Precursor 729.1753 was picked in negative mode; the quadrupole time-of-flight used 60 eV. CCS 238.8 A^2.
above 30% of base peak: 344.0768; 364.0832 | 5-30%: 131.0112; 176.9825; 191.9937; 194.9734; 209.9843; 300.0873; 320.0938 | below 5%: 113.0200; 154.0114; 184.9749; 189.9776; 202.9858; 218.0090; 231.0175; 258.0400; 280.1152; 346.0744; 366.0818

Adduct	[2M-H]-
Neutral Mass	365.0909
Formula	C15H18F3NO4S
Precursor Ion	C30H35F6N2O8S2-
Smiles	CC(CC(=O)O)C1CCCN(S(=O)(=O)c2ccc(F)c(F)c2F)C1
